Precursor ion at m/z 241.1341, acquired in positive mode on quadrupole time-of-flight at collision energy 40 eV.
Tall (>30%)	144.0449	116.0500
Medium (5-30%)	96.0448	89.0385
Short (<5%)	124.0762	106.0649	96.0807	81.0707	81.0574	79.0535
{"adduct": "[M+H-CH3OH]+", "formula": "C16H20N2O2", "smiles": "COC1(C)CCCN(C(=O)c2ccc3[nH]ccc3c2)C1"}
